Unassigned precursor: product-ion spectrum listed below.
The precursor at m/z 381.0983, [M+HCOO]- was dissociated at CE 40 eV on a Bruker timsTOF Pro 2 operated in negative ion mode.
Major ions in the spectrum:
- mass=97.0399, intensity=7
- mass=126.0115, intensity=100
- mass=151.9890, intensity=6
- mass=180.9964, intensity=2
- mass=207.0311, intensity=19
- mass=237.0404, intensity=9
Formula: C15H17ClN4O3
Smiles: Cn1cc(OC2COCC2NC(=O)Cc2ccncc2Cl)cn1
